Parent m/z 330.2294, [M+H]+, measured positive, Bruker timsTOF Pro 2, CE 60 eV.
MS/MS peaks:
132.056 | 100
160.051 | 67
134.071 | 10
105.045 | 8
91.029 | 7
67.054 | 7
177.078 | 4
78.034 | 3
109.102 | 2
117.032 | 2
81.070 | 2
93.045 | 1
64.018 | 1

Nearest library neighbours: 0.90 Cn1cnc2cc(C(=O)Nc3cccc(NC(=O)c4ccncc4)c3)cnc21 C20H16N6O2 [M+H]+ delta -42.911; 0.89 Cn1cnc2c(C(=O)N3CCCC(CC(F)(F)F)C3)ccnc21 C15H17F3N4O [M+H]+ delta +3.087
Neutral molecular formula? C18H27N5O
Structure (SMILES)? C(NC(=O)c1cnc2c(c1)ncn2C)C(C1CCCCC1)N(C)C
